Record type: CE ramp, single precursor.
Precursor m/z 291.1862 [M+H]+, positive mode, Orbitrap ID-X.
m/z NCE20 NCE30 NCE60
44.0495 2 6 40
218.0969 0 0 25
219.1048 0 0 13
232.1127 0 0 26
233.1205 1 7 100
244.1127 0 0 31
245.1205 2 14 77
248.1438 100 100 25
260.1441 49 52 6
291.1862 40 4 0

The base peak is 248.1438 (C18H18N+) when the collision energy is low and 233.1205 (C17H15N+) when it is high.
formula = C20H22N2
class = Organoheterocyclic compounds / Benzocycloheptapyridines
smiles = CN1CCC(=C2c3ccccc3CCc3cccnc32)CC1
name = Azatadine
